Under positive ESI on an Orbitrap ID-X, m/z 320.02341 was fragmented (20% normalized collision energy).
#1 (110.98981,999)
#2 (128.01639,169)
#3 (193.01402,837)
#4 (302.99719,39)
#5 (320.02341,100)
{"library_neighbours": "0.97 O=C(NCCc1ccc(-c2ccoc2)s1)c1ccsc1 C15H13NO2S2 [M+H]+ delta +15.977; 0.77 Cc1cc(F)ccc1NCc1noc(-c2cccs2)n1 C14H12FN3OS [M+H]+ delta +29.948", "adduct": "[M+H]+", "formula": "C15H13NOS3", "smiles": "O=C(NCCc1ccc(-c2cccs2)s1)c1cccs1"}
